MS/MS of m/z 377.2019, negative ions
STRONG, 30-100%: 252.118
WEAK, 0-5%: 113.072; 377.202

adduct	[M-H]-
formula	C19H30N4O2S
precursor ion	C19H29N4O2S-
fragments	252.118 C12H18N3OS-
rdbe	7
name	N1-cyclohexyl-N2-[1-(2,4-dimethyl-1,3-thiazol-5-yl)ethyl]pyrrolidine-1,2-dicarboxamide
smiles	Cc1nc(C)c(C(C)NC(=O)C2CCCN2C(=O)NC2CCCCC2)s1
instrument	Bruker timsTOF Pro 2
collision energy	20 eV
ccs	196.2
